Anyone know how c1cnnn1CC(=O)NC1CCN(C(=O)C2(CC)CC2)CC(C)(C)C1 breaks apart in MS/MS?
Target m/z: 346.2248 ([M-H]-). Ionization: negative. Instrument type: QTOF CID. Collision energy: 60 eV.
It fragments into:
DOMINANT:
97.0407
INTERMEDIATE:
112.0751 135.0567 82.0413 68.0257
CCS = 189.8
